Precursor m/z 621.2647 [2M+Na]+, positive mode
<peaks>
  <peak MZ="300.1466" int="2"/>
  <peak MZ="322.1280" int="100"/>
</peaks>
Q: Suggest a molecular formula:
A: C15H17N5O2
Q: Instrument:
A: Bruker timsTOF Pro 2
Q: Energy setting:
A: 20/40/60 eV combined
Q: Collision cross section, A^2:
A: 236.6
